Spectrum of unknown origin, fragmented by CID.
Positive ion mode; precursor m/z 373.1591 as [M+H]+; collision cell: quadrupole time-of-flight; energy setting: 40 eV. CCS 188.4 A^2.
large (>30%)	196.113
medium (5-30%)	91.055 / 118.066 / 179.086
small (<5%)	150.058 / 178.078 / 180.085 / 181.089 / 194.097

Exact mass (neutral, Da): 372.1508
Identify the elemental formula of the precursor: C20H25N2O3S+
Peak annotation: 196.113 C14H14N+, 179.086 C14H11+, 118.066 C8H8N+, 91.055 C7H7+
Propose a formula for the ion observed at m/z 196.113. C14H14N+
Lost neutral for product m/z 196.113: C6H11NO3S
Any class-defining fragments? 91.055 = benzyl/tropylium
Candidate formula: C20H24N2O3S
Ring/double-bond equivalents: 10
Substructure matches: amide, aniline nitrogen, benzene ring
Any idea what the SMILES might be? CN(C(=O)CNc1ccccc1Cc1ccccc1)C1CCS(=O)(=O)C1
